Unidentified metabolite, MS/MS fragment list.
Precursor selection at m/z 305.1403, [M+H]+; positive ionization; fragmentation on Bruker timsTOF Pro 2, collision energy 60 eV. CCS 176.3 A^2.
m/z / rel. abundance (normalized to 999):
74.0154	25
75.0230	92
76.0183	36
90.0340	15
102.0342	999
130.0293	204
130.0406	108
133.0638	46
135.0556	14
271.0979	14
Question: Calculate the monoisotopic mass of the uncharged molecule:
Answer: 304.1324
Question: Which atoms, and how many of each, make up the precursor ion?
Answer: C18H17N4O+
Question: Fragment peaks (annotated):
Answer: 130.0406 C7H4N3+; 130.0293 C8H4NO+; 102.0342 C7H4N+; 75.0230 C6H3+
Question: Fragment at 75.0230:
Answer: C6H3+
Question: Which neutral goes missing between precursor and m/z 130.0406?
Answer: C11H13NO
Question: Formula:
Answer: C18H16N4O
Question: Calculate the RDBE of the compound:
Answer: 13
Question: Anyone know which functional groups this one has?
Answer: amide; nitrile; benzene ring; imidazole
Question: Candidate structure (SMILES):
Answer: c1cc(C#N)ccc1C(=O)Nc1nc2ccccc2n1CCC
